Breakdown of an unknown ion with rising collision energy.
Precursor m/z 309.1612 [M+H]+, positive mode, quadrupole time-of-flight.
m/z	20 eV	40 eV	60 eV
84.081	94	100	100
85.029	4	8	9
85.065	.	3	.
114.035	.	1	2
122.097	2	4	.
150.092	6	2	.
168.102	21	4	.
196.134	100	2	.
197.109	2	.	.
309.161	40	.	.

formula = C16H21FN2O3
smiles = CCOC1CC1C(=O)N1CCCC(Oc2ncccc2F)C1
